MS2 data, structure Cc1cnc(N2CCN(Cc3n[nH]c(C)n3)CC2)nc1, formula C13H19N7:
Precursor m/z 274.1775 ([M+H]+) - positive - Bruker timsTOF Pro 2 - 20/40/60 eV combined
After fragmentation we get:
Dominant (above 30% of base peak): 136.087 [C7H10N3+] / 191.130 [C10H15N4+] / 274.178 [C13H20N7+] / 162.103 [C9H12N3+]. Intermediate (5-30%): 93.046 [C5H5N2+] / 110.072 [C5H8N3+] / 139.098 [C6H11N4+] / 96.057 [C4H6N3+] / 134.072 [C7H8N3+] / 94.066 / 109.077 / 176.106 [C9H12N4+].
